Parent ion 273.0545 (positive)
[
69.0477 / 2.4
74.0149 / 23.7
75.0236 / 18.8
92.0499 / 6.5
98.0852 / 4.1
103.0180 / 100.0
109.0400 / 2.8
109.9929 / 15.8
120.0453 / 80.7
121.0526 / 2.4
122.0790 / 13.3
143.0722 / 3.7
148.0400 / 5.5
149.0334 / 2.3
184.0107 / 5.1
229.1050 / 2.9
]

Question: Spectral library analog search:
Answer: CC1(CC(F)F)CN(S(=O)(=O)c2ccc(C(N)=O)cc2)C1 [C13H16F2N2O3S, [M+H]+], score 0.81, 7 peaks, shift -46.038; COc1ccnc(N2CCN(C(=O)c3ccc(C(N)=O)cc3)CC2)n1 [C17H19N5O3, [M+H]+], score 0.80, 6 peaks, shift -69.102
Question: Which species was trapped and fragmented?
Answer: [M+H]+
Question: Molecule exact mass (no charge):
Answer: 272.0467
Question: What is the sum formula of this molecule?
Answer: C10H12N2O5S
Question: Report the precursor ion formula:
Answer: C10H13N2O5S+
Question: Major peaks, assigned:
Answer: 120.0453 C7H6NO+; 103.0180 C7H3O+; 74.0149 C6H2+
Question: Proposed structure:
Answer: OC(=O)CCNS(=O)(=O)c1ccc(C(N)=O)cc1
Question: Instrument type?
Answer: Bruker timsTOF Pro 2
Question: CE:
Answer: 40 eV
Question: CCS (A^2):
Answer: 217.8
